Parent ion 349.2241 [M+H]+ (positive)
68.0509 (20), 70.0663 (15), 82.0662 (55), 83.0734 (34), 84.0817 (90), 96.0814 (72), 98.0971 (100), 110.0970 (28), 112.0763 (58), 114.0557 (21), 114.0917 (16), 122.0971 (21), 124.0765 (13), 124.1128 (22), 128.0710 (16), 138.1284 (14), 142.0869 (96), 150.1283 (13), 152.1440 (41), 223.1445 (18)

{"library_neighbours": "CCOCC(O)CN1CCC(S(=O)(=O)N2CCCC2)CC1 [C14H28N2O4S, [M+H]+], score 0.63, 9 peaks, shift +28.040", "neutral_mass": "348.2161", "candidate_formulas": "C18H28N4O3 (+2.0 ppm), C12H29N8O2P (+4.9 ppm), C18H28F4N2 (-5.9 ppm), C18H33FO3S (+9.7 ppm); 22 CHNOPSFCl formulas within 10 ppm", "formula": "C18H28N4O3", "precursor_ion": "C18H29N4O3+", "fragments": "142.0869 C7H12NO2+; 98.0971 C6H12N+; 84.0817 C5H10N+", "groups": "carboxylic acid; lactam; tertiary amine; piperidine; pyrazole", "smiles": "Cc1cc(C)n(C2CCCN(C3CCCCN(CC(=O)O)C3=O)C2)n1", "instrument": "Bruker timsTOF Pro 2", "collision_energy": "60 eV", "ccs": "180.5"}
